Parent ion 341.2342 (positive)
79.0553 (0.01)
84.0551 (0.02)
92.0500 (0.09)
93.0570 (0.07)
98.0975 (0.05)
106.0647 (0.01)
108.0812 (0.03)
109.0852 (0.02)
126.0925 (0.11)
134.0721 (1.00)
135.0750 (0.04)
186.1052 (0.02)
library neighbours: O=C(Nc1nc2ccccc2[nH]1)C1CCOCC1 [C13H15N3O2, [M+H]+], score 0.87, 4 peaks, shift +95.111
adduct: [M+H]+
neutral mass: 340.2263
formula: C20H28N4O
precursor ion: C20H29N4O+
groups: amide; secondary amine; benzene ring; piperidine; imidazole
smiles: CC1CC(C(=O)Nc2nc3ccccc3n2C2CCCCC2)CCN1
instrument: Bruker timsTOF Pro 2
collision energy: 60 eV
ccs: 262.8
